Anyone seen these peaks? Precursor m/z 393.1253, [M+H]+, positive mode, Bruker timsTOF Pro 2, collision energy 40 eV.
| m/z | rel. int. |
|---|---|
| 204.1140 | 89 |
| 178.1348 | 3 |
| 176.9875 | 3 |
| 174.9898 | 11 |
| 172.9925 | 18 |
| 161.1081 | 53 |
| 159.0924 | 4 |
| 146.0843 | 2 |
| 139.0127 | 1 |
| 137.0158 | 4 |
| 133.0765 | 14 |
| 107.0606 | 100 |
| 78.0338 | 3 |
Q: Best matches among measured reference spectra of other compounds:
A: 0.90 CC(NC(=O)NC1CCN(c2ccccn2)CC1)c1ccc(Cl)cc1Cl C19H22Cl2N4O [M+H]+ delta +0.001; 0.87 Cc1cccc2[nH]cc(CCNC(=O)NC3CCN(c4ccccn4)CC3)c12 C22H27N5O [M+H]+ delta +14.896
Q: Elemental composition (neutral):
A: C19H22Cl2N4O
Q: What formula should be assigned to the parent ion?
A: C19H23Cl2N4O+
Q: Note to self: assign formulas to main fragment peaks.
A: 204.1140 C11H14N3O+; 172.9925 C8H7Cl2+; 161.1081 C10H13N2+; 133.0765 C8H9N2+; 107.0606 C6H7N2+
Q: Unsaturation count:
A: 10
Q: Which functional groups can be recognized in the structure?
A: urea; benzene ring; pyridine; piperidine; aryl chloride
Q: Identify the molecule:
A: 1-[1-(3,4-dichlorophenyl)ethyl]-3-[1-(pyridin-2-yl)piperidin-4-yl]urea
Q: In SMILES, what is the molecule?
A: CC(NC(=O)NC1CCN(c2ccccn2)CC1)c1ccc(Cl)c(Cl)c1
